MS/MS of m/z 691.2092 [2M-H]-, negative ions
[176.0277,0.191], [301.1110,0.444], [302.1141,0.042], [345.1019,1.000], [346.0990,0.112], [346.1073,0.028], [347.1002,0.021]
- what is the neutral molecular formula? C18H19ClN2O3
- What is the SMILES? Cc1ccc2cc(Cl)cc(C(=O)N3CCCCC3CC(=O)O)c2n1
- MS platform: Bruker timsTOF Pro 2
- Which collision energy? 40 eV
- CCS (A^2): 249.7
